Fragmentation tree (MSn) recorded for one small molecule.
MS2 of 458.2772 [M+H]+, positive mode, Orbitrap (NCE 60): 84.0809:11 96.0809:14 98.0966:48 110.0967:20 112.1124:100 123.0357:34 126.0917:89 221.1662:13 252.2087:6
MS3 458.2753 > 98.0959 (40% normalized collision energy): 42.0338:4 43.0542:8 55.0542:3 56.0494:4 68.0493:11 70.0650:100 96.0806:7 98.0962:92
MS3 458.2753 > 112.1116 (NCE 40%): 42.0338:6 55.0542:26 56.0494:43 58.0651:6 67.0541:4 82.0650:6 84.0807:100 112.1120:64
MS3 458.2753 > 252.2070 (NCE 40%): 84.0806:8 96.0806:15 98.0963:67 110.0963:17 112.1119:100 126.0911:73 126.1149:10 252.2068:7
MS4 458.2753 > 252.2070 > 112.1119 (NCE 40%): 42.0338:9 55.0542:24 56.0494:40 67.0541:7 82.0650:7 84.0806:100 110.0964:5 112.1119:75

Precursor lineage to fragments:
C24H36N5O4+ -(C18H24N4O4)-> C6H12N+
C24H36N5O4+ -(C17H22N4O4)-> C7H14N+
C24H36N5O4+ -(C10H10N2O3)-> C14H26N3O+ -(C7H12N2O)-> C7H14N+
1. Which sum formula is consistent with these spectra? C24H35N5O4
2. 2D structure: CCN1CCCC1CNC(=O)C1CCN(Cc2nc(-c3ccc(OC)c(OC)c3)no2)CC1
